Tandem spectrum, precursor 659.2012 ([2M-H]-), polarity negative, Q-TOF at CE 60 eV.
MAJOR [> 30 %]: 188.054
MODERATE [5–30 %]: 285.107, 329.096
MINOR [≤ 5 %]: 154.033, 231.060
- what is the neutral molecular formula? C17H18N2O3S
- Structure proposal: O=C(O)C1CCN(C(=O)c2csc(CCc3ccccc3)n2)C1
